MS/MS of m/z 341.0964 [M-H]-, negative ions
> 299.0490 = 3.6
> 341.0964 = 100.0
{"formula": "C18H18N2O3S", "smiles": "CC1=C(C(=O)OCc2ccccc2)C(c2ccsc2)NC(=O)N1C", "instrument": "Orbitrap ID-X", "collision_energy": "20% (normalized)"}
